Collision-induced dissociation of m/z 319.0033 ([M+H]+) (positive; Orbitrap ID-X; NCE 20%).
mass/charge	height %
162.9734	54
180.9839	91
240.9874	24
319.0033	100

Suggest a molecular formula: C15H8Cl2N2O2. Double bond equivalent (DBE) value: 12. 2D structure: Clc1ccc2oc(Cc3nc4cc(Cl)ccc4o3)nc2c1.
